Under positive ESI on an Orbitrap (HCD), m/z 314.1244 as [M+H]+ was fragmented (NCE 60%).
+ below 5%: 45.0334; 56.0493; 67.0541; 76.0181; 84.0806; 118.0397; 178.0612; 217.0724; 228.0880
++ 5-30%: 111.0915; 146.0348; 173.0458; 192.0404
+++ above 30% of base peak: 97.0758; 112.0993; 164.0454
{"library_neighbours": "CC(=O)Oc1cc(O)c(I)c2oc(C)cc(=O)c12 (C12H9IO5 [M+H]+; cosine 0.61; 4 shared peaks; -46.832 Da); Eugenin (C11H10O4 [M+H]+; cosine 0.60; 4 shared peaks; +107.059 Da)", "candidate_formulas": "C15H23NO2S2 (+0.3 ppm), C15H15N5O3 (-1.2 ppm), C10H15F4N5O2 (+3.0 ppm); 20 CHNOPSFCl formulas within 5 ppm", "formula": "C15H15N5O3", "precursor_ion": "C15H16N5O3+", "smiles": "O=C(c1cc2c(=O)nc[nH]c2cn1)N1CCN(C2CC2)C(=O)C1"}
